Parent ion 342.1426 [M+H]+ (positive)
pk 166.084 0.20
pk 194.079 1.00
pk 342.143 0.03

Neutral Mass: 341.1351
Formula: C16H18F3N3O2
Rdbe: 8
Smiles: O=C1CN(C(=O)C2CCN(CC(F)(F)F)CC2)c2ccccc2N1
Instrument: Orbitrap ID-X
Collision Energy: 30% (normalized)
